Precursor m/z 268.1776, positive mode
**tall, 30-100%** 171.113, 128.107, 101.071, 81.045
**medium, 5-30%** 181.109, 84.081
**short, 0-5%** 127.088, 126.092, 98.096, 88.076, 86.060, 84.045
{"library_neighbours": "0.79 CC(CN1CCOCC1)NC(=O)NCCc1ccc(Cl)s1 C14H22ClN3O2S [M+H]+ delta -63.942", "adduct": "[M+H]+", "neutral_mass": "267.1695", "formula": "C12H21N5O2", "precursor_ion": "C12H22N5O2+", "fragments": "128.107 C7H14NO+, 101.071 C4H9N2O+, 81.045 C4H5N2+", "groups": "tertiary amine, urea, morpholine, pyrazole", "smiles": "CC(CN1CCOCC1)NC(=O)NCc1cc[nH]n1", "instrument": "Bruker timsTOF Pro 2", "collision_energy": "40 eV", "ccs": "160.5"}
